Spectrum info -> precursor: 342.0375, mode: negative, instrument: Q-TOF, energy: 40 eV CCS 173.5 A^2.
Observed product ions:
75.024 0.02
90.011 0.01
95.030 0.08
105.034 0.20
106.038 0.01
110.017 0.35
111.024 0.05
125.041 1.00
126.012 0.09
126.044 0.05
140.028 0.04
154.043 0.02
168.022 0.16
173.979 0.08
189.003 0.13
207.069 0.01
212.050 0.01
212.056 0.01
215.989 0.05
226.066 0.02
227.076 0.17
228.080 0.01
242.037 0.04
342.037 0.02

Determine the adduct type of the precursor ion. [M-H]-. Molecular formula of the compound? C15H15ClFNO3S. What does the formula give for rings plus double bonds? 8. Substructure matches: methoxy; aniline nitrogen; sulfonamide; benzene ring; aryl fluoride; aryl chloride. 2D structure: COc1ccc(S(=O)(=O)Nc2c(C)cc(Cl)cc2C)c(F)c1. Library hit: N-(4-chloro-2,6-dimethylphenyl)-2-fluoro-4-methoxybenzene-1-sulfonamide.
